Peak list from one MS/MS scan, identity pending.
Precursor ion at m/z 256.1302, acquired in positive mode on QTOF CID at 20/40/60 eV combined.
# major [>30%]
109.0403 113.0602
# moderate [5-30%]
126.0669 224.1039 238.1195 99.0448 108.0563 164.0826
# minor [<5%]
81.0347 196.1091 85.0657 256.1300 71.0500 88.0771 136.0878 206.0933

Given [M+H]+, one obtains M = 256.1302 - 1.0073 = 255.1229 Da.
At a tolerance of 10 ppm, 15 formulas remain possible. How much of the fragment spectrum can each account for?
C11H17N3O4 +4.0 ppm, 95%
C9H14FN7O -5.7 ppm, 54%
C11H18ClN5 -8.4 ppm, 46%
Evidence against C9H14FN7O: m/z 99.0448 is matched only by C5H7O2+ from C11H17N3O4.
Best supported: C11H17N3O4, mass error +4.0 ppm, RDBE 5.
Annotated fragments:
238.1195 C11H16N3O3+, loss of water (H2O)
224.1039 C10H14N3O3+, loss of methanol (CH4O)
126.0669 C5H8N3O+, loss of C6H10O3
113.0602 C6H9O2+, loss of C5H9N3O2
109.0403 C5H5N2O+, loss of C6H13NO3
108.0563 C5H6N3+, loss of C6H12O4
99.0448 C5H7O2+, loss of C6H11N3O2
Correct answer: COCC(C)(CC(=O)O)NC(=O)c1cc(C)[nH]n1 with formula C11H17N3O4
Stereochemistry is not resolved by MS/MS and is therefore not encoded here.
